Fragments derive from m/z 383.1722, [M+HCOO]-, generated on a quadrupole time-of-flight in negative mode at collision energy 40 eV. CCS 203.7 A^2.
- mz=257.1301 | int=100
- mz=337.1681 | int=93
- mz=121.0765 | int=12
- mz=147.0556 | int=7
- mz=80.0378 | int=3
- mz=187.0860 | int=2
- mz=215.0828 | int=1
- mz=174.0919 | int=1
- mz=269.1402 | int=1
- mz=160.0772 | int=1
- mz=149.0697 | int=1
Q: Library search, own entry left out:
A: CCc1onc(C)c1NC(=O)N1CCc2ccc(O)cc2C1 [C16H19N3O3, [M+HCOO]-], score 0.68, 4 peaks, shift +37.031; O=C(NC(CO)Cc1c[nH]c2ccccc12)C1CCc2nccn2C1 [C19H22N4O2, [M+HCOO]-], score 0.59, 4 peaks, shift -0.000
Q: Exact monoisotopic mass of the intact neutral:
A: 338.1743
Q: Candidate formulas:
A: C15H27FO7 (-0.2 ppm), C19H22N4O2 (-0.8 ppm), C11H24ClFN8O (-1.7 ppm), C11H23FN6O5 (+7.7 ppm); 36 CHNOPSFCl formulas within 10 ppm
Q: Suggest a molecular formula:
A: C19H22N4O2
Q: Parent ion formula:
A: C20H23N4O4-
Q: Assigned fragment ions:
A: 337.1681 C19H21N4O2-, 257.1301 C15H17N2O2-, 121.0765 C7H9N2-
Q: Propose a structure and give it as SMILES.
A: O=C(NCc1ccc(N2CCCC2=O)cc1)C1CCn2cncc2C1
Q: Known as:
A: N-{[4-(2-oxopyrrolidin-1-yl)phenyl]methyl}-5H,6H,7H,8H-imidazo[1,5-a]pyridine-7-carboxamide
